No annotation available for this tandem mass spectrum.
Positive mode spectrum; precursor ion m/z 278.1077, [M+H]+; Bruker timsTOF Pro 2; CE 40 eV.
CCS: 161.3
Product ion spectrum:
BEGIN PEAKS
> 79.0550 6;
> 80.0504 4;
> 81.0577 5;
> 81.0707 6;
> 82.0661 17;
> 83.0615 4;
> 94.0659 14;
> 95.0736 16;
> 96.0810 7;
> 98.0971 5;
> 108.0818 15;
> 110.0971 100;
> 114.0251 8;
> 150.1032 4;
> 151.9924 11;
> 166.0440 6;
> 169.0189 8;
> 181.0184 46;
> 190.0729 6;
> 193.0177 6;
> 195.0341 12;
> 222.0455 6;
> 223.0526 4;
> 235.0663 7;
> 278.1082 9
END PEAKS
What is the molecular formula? C12H15N5OS
SMILES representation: CN1CCC2CN(c3nnc(-c4ccon4)s3)CC21
